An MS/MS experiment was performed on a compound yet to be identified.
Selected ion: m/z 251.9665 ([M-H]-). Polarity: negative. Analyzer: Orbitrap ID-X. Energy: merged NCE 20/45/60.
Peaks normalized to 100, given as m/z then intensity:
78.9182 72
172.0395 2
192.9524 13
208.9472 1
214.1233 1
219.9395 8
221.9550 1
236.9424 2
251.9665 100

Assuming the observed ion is [M-H]-, M is 251.9665 + 1.0073 = 252.9738 Da.
Elemental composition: C10H8BrNO2, -0.3 ppm, RDBE 7.
Key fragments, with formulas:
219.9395 C9H3BrNO-, loss of methanol (CH4O)
192.9524 C8H4BrN-, loss of C2H3O2
78.9182 Br-, loss of C10H7NO2; bromide
Interpreted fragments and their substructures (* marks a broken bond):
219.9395 *C(=O)c1c[nH]c2cc(Br)ccc12
192.9524 *c1c[nH]c2cc(Br)ccc12
NP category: Alkaloids / Tryptophan alkaloids
Detected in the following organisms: Iotrochota purpurea
Conclusion: Methyl 6-bromo-1H-indole-3-carboxylate, C10H8BrNO2, COC(=O)c1c[nH]c2cc(Br)ccc12.
